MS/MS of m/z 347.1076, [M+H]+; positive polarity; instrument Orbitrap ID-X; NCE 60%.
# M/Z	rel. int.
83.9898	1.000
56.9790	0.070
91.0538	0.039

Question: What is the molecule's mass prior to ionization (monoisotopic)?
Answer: 346.1001
Question: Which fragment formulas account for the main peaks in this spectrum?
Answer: 91.0538 C7H7+
Question: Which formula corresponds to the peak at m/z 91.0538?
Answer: C7H7+
Question: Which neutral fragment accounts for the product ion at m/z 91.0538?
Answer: C11H8N6S
Question: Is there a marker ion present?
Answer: 91.0538 = benzyl/tropylium
Question: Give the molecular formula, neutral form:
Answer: C18H14N6S
Question: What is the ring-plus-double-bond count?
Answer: 15
Question: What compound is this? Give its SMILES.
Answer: n1(Cc2nnc3sc(Cc4ccccc4)nn23)cnc2ccccc21
